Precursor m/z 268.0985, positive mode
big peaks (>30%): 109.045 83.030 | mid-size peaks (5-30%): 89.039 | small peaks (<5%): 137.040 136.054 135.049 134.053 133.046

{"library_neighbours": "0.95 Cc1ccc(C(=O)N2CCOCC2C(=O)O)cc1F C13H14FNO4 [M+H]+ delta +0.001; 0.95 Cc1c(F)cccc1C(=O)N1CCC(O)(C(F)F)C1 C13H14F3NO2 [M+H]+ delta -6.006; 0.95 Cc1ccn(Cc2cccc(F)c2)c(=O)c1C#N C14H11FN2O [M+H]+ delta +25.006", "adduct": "[M+H]+", "neutral_mass": "267.0907", "formula": "C13H14FNO4", "fragments": "137.040 C8H6FO+, 109.045 C7H6F+, 89.039 C7H5+", "diagnostic_ions": "109.045 = fluorobenzyl", "smiles": "Cc1c(F)cccc1C(=O)NC1(C(=O)O)CCOC1", "instrument": "Bruker timsTOF Pro 2", "collision_energy": "60 eV", "ccs": "155.9"}
